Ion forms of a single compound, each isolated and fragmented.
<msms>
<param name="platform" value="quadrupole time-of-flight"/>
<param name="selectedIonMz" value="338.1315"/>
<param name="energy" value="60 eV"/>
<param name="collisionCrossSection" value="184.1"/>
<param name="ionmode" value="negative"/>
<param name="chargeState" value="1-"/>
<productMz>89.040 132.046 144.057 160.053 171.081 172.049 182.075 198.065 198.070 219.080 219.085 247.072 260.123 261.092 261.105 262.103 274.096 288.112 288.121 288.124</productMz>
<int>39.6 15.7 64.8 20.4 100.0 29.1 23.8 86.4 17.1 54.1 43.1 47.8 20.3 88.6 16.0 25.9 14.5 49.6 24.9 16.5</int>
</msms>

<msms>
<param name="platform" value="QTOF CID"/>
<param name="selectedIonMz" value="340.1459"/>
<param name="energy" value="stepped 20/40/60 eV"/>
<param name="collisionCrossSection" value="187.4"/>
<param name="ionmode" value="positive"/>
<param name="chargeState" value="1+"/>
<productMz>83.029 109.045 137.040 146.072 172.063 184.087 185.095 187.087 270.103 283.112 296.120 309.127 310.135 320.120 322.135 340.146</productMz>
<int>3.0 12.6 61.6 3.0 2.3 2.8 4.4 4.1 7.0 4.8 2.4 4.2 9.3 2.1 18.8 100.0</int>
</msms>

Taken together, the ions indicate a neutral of 339.1388 from 338.1315 as [M-H]-; 339.1386 from 340.1459 as [M+H]+.
formula	C19H18FN3O2
fragments	from the [M+H]+ precursor, 322.135 C19H17FN3O+; 310.135 C18H17FN3O+; 270.103 C15H13FN3O+; 137.040 C8H6FO+; 109.045 C7H6F+
smiles	Cc1ccc(C(=O)Nc2ccc3[nH]c(C4CCCO4)nc3c2)c(F)c1
